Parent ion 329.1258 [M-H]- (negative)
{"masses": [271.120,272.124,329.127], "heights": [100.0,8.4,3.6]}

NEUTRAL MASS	330.1328
CANDIDATE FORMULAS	C16H18N4O4 (+0.8 ppm), C15H23ClN2O4 (-4.7 ppm), C10H20F2N4O6 (-6.1 ppm), C11H24FN2O6P (-7.6 ppm); 56 CHNOPSFCl formulas within 10 ppm
FORMULA	C16H18N4O4
RDBE	10
SMILES	O=C(O)COc1ccc(C(=O)N2CCCC2Cn2cncn2)cc1
INSTRUMENT	Bruker timsTOF Pro 2
COLLISION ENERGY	20 eV
CCS	178.4
